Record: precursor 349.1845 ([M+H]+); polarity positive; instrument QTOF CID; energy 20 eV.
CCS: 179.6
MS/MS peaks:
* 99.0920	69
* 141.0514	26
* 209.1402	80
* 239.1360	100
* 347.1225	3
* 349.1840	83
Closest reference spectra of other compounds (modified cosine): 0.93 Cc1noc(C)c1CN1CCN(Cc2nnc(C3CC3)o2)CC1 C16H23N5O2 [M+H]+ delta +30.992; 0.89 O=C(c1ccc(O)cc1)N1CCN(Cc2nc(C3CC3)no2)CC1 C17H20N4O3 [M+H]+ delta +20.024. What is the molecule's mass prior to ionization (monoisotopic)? 348.1762. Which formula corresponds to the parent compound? C18H22F2N4O. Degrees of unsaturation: 9. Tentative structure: CC(c1ccc(F)cc1F)N1CCN(Cc2nnc(C3CC3)o2)CC1.
